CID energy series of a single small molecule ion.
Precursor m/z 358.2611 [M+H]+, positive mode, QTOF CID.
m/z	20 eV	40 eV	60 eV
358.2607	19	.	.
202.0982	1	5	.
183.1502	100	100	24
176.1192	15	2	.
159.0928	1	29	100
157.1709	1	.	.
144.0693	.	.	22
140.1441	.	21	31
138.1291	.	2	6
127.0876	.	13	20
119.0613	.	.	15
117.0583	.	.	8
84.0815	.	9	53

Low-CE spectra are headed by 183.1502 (C10H19N2O+); high-CE spectra are headed by 159.0928 (C10H11N2+).
{"fragments": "183.1502 C10H19N2O+, 176.1192 C10H14N3+, 159.0928 C10H11N2+, 144.0693 C9H8N2+, 140.1441 C9H18N+, 127.0876 C6H11N2O+, 119.0613 C7H7N2+, 84.0815 C5H10N+", "formula": "C20H31N5O", "smiles": "CC(C)CN1CCC(NC(=O)NCCc2nn(C)c3ccccc23)CC1"}
